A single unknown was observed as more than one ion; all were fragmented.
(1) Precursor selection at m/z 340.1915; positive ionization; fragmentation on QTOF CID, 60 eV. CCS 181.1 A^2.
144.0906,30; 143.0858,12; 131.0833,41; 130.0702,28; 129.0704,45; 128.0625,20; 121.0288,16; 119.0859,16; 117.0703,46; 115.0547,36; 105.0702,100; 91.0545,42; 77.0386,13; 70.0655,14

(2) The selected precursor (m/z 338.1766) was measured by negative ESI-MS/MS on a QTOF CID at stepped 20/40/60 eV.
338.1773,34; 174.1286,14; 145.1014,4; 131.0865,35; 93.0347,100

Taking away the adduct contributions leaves 339.1842 from 340.1915 as [M+H]+, 339.1839 from 338.1766 as [M-H]-.
1. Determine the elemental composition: C21H25NO3
2. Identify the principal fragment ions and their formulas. from the [M-H]- precursor, 174.1286 C12H16N-; 145.1014 C11H13-; 131.0865 C10H11-; 93.0347 C6H5O-
3. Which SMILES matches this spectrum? Cc1ccccc1C1CC(C)N(CCOc2ccccc2C(=O)O)C1
